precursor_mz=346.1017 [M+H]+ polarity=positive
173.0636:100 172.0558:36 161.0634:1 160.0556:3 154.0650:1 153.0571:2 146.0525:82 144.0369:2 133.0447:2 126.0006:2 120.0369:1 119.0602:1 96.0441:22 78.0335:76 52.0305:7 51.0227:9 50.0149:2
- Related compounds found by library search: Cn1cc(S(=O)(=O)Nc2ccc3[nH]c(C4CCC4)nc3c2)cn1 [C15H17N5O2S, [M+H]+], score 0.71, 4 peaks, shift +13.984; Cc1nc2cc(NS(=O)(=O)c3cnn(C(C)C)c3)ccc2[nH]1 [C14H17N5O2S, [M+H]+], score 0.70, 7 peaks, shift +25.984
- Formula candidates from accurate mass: C17H16FN3O2S (-0.9 ppm), C14H20ClF4NS (+0.9 ppm), C10H13F2N9OS (+3.6 ppm); 44 CHNOPSFCl formulas within 5 ppm
- What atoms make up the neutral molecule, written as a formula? C17H16FN3O2S
- What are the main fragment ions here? 172.0558 C11H7FN+, 160.0556 C10H7FN+, 78.0335 C5H4N+
- State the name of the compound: Vonoprazan
- Resolved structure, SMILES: CNCc1cc(-c2ccccc2F)n(S(=O)(=O)c2cccnc2)c1
- Instrument: Orbitrap ID-X
- CE: 60% (normalized)
